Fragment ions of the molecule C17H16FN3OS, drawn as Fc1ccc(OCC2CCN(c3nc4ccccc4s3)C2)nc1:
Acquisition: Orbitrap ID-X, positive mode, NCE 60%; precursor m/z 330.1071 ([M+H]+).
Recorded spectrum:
{"data": [[55.0542, 5, "C4H7+"], [67.0541, 6, "C5H7+"], [114.0349, 3, "C5H5FNO+"], [136.0216, 14, "C7H6NS+"], [149.0294, 5], [151.0324, 4, "C7H7N2S+"], [162.0373, 5, "C9H8NS+"], [163.0325, 100, "C8H7N2S+"], [175.0326, 4, "C9H7N2S+"], [179.0275, 2], [189.0482, 38, "C10H9N2S+"], [217.0798, 12, "C12H13N2S+"]]}
